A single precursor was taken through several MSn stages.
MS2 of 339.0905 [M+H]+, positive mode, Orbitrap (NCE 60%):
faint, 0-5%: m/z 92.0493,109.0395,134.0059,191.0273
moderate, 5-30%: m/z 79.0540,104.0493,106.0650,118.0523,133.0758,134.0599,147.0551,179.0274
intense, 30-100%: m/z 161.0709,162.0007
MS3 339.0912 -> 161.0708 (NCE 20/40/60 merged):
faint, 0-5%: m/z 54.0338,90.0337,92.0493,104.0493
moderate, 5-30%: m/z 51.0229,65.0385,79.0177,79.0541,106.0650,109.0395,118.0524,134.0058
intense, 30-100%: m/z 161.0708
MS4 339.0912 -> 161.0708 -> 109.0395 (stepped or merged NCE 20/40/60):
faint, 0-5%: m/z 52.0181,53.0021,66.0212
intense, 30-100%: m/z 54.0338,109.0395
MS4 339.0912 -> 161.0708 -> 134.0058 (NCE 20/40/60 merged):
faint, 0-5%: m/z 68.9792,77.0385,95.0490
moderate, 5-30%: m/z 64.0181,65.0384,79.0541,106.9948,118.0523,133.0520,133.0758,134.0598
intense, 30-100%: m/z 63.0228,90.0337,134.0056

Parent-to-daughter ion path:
C17H15N4O2S+ -(C8H6N2OS)-> C9H9N2O+ -(C4H4)-> C5H5N2O+
Suggest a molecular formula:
C17H14N4O2S
Candidate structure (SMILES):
Cn1nccc1-c1ccc(CNC(=O)c2ccc3ncsc3c2)o1
